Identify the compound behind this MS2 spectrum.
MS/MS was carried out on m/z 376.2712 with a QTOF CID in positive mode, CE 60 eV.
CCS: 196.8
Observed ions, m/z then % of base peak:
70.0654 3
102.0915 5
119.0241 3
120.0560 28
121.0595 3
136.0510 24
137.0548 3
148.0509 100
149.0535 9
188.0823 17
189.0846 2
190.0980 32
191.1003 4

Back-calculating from [M+H]+, 376.2712 - 1.0073 yields a neutral mass of 375.2639 Da.
Formula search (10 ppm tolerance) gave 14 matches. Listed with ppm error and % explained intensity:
C20H33N5O2 +1.3 ppm, 92%
C15H34ClN9 +3.6 ppm, 79%
C18H32F3N5 +7.8 ppm, 77%
C15H31F2N9 -8.3 ppm, 67%
Top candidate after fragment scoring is C20H33N5O2 at +1.3 ppm with RDBE 7.
Interpreting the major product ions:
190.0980 C10H12N3O+, loss of C10H22N2O
188.0823 C10H10N3O+, loss of C10H24N2O
148.0509 C7H6N3O+, loss of C13H28N2O
136.0510 C6H6N3O+, loss of C14H28N2O
120.0560 C6H6N3+, loss of C14H28N2O2
Fragment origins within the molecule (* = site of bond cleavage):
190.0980 *C(=O)Nc1cccnc1N1CCCC1
188.0823 *C(=O)Nc1cccnc1N1CCCC1
Confirmed: CCCC1CN(C(=O)Nc2cccnc2N2CCCC2)CCN1CCOC (C20H33N5O2).
